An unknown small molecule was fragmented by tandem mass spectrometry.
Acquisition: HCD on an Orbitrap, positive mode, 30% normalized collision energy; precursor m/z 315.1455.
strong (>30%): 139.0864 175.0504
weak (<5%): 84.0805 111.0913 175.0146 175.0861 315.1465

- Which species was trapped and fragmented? [M+H]+
- Give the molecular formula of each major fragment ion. 175.0504 C9H7N2O2+; 139.0864 C7H11N2O+
- Peak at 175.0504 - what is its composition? C9H7N2O2+
- Which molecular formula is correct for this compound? C16H18N4O3
- Number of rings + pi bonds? 10
- What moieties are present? amide, lactam, methoxy, pyridine, piperazine, pyrazole
- Annotated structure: COc1cccn2ncc(C(=O)N3CCN(C4CC4)C(=O)C3)c12
